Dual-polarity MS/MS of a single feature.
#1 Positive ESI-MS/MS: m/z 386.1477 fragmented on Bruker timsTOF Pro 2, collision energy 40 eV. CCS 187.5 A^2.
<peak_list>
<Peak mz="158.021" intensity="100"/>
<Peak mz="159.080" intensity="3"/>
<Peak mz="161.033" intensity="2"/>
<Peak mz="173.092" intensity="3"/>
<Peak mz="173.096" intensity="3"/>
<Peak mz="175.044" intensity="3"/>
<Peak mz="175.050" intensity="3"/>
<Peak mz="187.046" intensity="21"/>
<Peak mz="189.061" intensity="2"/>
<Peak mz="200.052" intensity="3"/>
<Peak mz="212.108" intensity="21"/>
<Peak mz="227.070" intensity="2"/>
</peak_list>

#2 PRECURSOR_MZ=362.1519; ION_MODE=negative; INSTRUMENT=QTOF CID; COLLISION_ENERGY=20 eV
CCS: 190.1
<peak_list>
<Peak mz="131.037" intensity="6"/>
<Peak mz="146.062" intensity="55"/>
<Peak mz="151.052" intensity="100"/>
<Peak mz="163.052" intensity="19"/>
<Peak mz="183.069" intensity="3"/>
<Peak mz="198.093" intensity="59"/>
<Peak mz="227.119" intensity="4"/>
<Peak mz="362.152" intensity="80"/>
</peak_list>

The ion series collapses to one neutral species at 363.1585 from 386.1477 as [M+Na]+, 363.1592 from 362.1519 as [M-H]-.
Question: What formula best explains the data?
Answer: C21H21N3O3
Question: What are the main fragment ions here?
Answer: from the [M+Na]+ precursor, 212.108 C14H14NO+, 187.046 C8H8N2NaO2+, 158.021 C7H5NNaO2+
Question: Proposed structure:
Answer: COc1ccc2[nH]cc(C3=CCN(C(=O)c4ccc(C)[nH]c4=O)CC3)c2c1
Question: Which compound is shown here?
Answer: 3-[4-(5-methoxy-1H-indol-3-yl)-1,2,3,6-tetrahydropyridine-1-carbonyl]-6-methyl-1,2-dihydropyridin-2-one
